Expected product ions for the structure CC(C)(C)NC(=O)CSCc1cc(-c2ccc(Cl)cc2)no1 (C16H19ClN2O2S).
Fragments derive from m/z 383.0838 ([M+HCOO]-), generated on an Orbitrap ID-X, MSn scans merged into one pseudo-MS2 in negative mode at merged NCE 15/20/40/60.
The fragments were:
abundant, 30-100%: 44.9977
less abundant, 5-30%: 101.0065 / 337.0782
low abundance, 0-5%: 57.9753 / 154.0871 / 303.0902
